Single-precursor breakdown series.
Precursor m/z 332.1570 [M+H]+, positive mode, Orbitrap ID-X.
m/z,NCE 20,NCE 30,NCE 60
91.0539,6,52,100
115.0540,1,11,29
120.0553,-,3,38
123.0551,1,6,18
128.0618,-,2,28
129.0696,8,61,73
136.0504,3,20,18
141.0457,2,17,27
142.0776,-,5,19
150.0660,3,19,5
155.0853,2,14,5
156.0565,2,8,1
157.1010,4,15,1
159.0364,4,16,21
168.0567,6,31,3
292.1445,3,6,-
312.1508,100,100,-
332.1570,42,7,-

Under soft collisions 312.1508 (C18H19FN3O+) leads; under hard collisions 91.0539 (C7H7+) leads.
Which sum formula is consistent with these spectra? C18H19F2N3O
Structural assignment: Cn1cc(C(=O)N2CC3(CC(c4ccccc4)C3)C2)c(C(F)F)n1
